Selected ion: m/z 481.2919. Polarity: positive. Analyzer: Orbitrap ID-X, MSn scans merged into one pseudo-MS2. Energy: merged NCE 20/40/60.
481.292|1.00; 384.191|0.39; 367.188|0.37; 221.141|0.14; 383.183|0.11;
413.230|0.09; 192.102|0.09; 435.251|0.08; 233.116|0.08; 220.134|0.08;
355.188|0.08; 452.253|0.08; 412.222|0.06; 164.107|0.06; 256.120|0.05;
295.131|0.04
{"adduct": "[M+H]+", "neutral_mass": "480.2849", "formula": "C26H36N6O3", "precursor_ion": "C26H37N6O3+", "class": "Organoheterocyclic compounds > Piperidines > Phenylpiperidines", "smiles": "CCOc1cc(N2CCC(O)CC2)ccc1Nc1ncc2c(n1)N(C1CCCC1)CCC(=O)N2C", "name": "Mps1-IN-2"}
